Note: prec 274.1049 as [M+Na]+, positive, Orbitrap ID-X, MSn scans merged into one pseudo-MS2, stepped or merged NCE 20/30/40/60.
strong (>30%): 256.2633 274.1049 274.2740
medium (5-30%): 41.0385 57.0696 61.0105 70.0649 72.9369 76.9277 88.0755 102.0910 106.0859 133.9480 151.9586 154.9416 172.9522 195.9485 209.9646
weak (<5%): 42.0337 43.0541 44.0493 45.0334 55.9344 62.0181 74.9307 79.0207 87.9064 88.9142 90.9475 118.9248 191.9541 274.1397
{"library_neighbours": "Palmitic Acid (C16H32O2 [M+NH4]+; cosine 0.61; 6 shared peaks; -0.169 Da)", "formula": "C13H17NO4", "diagnostic_ions": "70.0649 = pyrrolinium (proline/pyrrolidine immonium), 57.0696 = butyl cation", "name": "1-(3,5-dimethylfuran-2-carbonyl)-3-methylpyrrolidine-3-carboxylic acid", "smiles": "Cc1cc(C)c(C(=O)N2CCC(C)(C(=O)O)C2)o1"}
